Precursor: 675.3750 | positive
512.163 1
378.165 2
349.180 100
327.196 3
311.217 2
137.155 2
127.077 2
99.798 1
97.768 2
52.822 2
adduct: [2M+Na]+
formula: C16H24F2N4O
precursor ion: C32H48F4N8NaO2+
smiles: C1(C)CCN(C(=O)c2cnn3c2NC(C)CC3C(F)F)C1CC
instrument: Bruker timsTOF Pro 2
collision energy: 60 eV
ccs: 249.2
